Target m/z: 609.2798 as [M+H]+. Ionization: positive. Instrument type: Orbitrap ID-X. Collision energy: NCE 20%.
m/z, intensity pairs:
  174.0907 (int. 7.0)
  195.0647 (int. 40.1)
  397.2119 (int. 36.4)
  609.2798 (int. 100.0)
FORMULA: C33H40N2O9
NAME: reserpine
SMILES: COC(=O)C1C2CC3c4[nH]c5cc(OC)ccc5c4CCN3CC2CC(OC(=O)c2cc(OC)c(OC)c(OC)c2)C1OC
MAIN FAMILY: Apocynaceae
